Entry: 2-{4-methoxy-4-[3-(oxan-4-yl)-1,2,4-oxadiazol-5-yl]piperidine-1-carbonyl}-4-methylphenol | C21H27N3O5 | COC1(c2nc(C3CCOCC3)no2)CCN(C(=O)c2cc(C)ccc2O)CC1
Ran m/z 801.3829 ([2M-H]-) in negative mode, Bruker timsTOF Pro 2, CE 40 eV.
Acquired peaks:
m/z                  RelativeIntensity    Annotation
150.0568             26                   C8H8NO2-
234.1244             35                   C12H16N3O2-
368.1627             311                  C20H22N3O4-
400.1882             1000                 C21H26N3O5-
